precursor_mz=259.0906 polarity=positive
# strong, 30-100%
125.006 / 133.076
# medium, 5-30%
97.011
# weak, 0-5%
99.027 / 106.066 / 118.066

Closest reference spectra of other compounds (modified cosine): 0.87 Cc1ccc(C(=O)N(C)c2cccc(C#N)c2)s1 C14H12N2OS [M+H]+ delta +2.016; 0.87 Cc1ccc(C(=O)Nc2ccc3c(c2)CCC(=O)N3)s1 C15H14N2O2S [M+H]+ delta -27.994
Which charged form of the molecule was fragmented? [M+H]+
Determine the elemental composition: C14H14N2OS
Parent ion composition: C14H15N2OS+
What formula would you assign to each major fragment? 133.076 C8H9N2+; 125.006 C6H5OS+; 99.027 C5H7S+; 97.011 C5H5S+
What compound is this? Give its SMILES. Cc1ccc(C(=O)Nc2ccc3c(c2)CCN3)s1
Compound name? N-(2,3-dihydro-1H-indol-5-yl)-5-methylthiophene-2-carboxamide
Instrument: Bruker timsTOF Pro 2
CE: 40 eV
Collision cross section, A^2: 160.8
